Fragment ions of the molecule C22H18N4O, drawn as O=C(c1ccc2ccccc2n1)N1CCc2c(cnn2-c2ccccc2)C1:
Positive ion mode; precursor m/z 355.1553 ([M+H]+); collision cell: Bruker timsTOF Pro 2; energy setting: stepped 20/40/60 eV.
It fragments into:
355.1560:84[C22H19N4O+] 185.0720:12[C11H9N2O+] 183.0926:100[C12H11N2+] 182.0847:19[C12H10N2+] 181.0771:8[C12H9N2+] 171.0927:7[C11H11N2+] 168.0696:9[C11H8N2+] 167.0729:7[C12H9N+] 166.0660:8[C12H8N+] 156.0682:15[C10H8N2+] 154.0663:3[C11H8N+] 143.0741:3 128.0508:65[C9H6N+] 117.0591:3 101.0393:3
